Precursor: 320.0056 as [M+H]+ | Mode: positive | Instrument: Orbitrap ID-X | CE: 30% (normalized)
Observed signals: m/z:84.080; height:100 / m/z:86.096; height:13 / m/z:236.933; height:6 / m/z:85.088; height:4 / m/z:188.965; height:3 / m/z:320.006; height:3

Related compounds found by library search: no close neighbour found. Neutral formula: C10H14BrN3O2S. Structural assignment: Nc1ncc(Br)cc1S(=O)(=O)N1CCCCC1.
